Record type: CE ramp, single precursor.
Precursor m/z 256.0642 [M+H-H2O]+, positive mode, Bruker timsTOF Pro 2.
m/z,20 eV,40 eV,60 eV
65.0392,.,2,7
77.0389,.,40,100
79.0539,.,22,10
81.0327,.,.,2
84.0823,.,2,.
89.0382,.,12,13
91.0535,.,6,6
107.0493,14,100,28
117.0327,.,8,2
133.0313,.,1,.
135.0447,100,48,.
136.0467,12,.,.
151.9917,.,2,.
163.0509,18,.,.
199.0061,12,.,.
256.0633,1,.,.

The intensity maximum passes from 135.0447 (C8H7O2+) at low energy to 77.0389 (C6H5+) at high energy.
FRAGMENTS: 199.0061 C8H7O4S+; 135.0447 C8H7O2+; 107.0493 C7H7O+; 89.0382 C7H5+; 79.0539 C6H7+; 77.0389 C6H5+
FORMULA: C11H15NO5S
SMILES: Cc1ccc(C(=O)O)cc1S(=O)(=O)NCC(C)O
NAME: 3-[(2-hydroxypropyl)sulfamoyl]-4-methylbenzoic acid
